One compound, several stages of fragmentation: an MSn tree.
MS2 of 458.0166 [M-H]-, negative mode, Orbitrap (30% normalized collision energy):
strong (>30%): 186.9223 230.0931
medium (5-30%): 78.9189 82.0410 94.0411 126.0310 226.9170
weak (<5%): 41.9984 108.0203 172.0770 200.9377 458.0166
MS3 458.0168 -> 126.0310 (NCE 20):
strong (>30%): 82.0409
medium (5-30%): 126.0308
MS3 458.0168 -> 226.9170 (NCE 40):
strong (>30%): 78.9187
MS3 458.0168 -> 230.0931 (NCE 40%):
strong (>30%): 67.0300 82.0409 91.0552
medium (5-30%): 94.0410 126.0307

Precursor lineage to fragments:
C20H17BrN3O3S- -(C16H13BrOS)-> C4H4N3O2-
C20H17BrN3O3S- -(C12H13N3O2)-> C8H4BrOS-
C20H17BrN3O3S- -(C8H5BrOS)-> C12H12N3O2-
{"formula": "C20H18BrN3O3S", "smiles": "O=C(CSc1ccc(Br)cc1)Nc1cn(CCc2ccccc2)nc1C(=O)O"}
